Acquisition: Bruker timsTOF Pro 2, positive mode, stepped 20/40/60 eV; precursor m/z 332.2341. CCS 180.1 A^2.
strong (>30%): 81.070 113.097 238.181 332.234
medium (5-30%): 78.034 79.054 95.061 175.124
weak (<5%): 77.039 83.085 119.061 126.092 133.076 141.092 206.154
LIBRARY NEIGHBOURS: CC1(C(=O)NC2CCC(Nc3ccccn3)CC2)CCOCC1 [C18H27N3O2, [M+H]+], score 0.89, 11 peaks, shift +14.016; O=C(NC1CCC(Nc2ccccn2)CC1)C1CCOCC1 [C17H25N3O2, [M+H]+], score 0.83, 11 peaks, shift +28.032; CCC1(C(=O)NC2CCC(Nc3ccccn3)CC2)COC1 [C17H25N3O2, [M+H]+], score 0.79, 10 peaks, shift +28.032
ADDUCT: [M+H]+
FORMULA: C19H29N3O2
FRAGMENTS: 238.181 C14H24NO2+; 113.097 C7H13O+; 81.070 C6H9+
SMILES: COCC1(C(=O)NC2CCC(Nc3ccccn3)CC2)CCCC1
